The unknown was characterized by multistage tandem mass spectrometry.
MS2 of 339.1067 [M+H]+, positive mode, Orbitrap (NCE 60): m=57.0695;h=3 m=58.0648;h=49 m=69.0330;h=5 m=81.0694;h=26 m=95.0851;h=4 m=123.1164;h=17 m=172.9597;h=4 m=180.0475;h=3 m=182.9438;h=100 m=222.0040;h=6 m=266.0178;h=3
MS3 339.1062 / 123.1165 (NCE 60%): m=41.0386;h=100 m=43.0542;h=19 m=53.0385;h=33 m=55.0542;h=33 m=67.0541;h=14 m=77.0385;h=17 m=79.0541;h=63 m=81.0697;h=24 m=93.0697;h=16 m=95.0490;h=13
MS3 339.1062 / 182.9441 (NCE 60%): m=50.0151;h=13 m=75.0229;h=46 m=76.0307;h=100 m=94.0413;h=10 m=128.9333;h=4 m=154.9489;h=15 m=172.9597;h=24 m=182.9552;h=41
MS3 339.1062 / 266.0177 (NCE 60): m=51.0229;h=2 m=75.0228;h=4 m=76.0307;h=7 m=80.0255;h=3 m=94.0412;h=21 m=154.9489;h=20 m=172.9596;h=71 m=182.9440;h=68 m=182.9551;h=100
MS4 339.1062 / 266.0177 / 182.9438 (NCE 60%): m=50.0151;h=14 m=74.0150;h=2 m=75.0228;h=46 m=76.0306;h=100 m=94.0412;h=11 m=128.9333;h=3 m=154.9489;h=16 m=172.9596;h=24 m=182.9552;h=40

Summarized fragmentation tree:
C16H24BrN2O+, minus C7H9BrN2O gives C9H15+
C16H24BrN2O+, minus C9H20N2 gives C7H4BrO+
C16H24BrN2O+, minus C4H11N gives C12H13BrNO+, minus C5H9N gives C7H4BrO+
1. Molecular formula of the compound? C16H23BrN2O
2. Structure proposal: CC1(C)CC(NC(=O)c2cccc(Br)c2)CC(C)(C)N1
